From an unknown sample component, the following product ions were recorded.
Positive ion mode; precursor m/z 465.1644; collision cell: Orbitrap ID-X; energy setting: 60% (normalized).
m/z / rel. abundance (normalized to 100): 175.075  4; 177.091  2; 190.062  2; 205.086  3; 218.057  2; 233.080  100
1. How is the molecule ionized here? [M+H]+
2. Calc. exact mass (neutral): 464.1584
3. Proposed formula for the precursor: C25H25N2O7+
4. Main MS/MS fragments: 233.080 C13H13O4+; 205.086 C12H13O3+; 175.075 C11H11O2+
5. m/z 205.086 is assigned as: C12H13O3+
6. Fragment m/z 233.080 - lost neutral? C12H12N2O3
7. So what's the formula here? C25H24N2O7
8. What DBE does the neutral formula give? 15
9. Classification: Organic acids and derivatives > Carboxylic acids and derivatives
10. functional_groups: carboxylic acid, amide, methoxy, benzene ring, indole
11. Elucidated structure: COc1cc(OC)c2c(C)c(CC(=O)NC(Cc3c[nH]c4ccccc34)C(=O)O)c(=O)oc2c1
12. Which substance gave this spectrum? EiM07-20344
